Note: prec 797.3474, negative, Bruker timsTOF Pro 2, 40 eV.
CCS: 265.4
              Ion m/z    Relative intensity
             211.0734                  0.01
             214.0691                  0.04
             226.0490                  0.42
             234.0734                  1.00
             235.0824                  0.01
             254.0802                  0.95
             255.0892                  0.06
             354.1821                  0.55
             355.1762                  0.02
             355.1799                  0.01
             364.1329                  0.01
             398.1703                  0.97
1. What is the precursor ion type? [2M-H]-
2. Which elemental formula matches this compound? C19H24F3N3O3
3. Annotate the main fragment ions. 254.0802 C13H11F3NO-; 234.0734 C13H10F2NO-; 226.0490 C11H7F3NO-
4. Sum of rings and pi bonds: 8
5. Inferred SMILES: CN1CCN(c2ccc(C(F)(F)F)cc2CNC(=O)C2(C(=O)O)CCC2)CC1
6. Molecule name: 1-({[2-(4-methylpiperazin-1-yl)-5-(trifluoromethyl)phenyl]methyl}carbamoyl)cyclobutane-1-carboxylic acid
